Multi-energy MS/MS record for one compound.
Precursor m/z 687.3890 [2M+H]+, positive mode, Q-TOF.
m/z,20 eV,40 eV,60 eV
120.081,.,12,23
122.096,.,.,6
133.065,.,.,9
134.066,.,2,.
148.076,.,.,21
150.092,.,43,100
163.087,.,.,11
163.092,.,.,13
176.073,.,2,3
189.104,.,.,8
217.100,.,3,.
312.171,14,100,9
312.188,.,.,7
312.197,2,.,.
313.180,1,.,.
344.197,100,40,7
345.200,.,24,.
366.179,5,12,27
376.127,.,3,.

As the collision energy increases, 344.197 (C19H26N3O3+) gives way to 150.092 (C9H12NO+) as the dominant ion.
fragments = 344.197 C19H26N3O3+; 312.171 C18H22N3O2+; 163.087 C9H11N2O+; 150.092 C9H12NO+; 148.076 C9H10NO+; 120.081 C8H10N+
formula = C19H25N3O3
smiles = CCC(NC(=O)N1CCCC1c1ccc(COC)o1)c1ccncc1
